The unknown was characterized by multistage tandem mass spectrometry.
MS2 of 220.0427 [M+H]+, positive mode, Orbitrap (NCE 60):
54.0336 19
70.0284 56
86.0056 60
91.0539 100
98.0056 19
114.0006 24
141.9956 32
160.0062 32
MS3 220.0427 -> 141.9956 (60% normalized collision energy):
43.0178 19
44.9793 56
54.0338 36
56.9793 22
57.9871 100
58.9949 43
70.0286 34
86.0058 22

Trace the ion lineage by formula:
C11H10NO2S+ -(C6H6)-> C5H4NO2S+
Question: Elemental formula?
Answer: C11H9NO2S
Question: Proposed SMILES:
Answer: O=C(O)c1cnc(Cc2ccccc2)s1
